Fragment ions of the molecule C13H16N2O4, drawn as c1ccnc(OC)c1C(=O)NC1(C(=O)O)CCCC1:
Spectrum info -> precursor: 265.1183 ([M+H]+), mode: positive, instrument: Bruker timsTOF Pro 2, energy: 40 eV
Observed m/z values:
mz,intensity
78.035,21
80.050,9
106.029,6
108.045,7
136.040,100
Ion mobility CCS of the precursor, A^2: 154.8
